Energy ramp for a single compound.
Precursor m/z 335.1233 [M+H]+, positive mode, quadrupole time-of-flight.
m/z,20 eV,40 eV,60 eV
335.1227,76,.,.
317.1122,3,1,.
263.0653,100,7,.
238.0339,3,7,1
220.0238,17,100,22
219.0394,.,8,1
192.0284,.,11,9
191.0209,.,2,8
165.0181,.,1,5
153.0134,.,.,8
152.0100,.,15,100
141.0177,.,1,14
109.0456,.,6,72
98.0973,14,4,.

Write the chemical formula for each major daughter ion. 263.0653 C13H12FN2OS+; 220.0238 C11H7FNOS+; 192.0284 C10H7FNS+; 109.0456 C7H6F+; 98.0973 C6H12N+
Which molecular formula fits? C17H19FN2O2S
What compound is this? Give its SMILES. CC1(C)CN(C(=O)c2csc(Cc3ccccc3F)n2)CCO1
